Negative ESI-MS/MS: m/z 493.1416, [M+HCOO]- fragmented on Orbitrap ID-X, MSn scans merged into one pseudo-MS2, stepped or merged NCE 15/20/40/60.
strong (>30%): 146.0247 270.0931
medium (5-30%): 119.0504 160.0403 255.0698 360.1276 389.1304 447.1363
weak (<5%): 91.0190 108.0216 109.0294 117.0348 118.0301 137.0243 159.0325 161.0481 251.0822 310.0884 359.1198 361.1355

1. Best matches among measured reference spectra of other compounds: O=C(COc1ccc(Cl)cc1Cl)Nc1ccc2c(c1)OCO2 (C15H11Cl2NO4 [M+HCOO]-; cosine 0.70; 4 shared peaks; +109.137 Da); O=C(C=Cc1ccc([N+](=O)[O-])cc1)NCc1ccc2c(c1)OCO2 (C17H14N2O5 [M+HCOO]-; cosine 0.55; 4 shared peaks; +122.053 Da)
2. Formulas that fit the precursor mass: C25H21FN2O5 (-0.1 ppm), C31H19F3 (-1.1 ppm), C18H21FN8O3S (-1.6 ppm); 132 CHNOPSFCl formulas within 5 ppm
3. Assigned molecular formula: C25H21FN2O5
4. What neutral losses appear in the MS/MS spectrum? CH2O2 (formic acid from the adduct) to 447.1363
5. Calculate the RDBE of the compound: 16
6. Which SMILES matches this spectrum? O=C(COc1cccc2c1CCN(Cc1ccc(F)cc1)C2=O)Nc1ccc2c(c1)OCO2
